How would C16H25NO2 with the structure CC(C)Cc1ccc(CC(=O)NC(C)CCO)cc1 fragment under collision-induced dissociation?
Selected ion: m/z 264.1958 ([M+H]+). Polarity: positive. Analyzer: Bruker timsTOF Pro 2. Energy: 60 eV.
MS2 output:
major: 91.055 [C7H7+] 105.071 [C8H9+]
moderate: 77.040 [C6H5+] 79.055 [C6H7+] 103.055 [C8H7+]
minor: 104.063 [C8H8+] 117.071 [C9H9+]
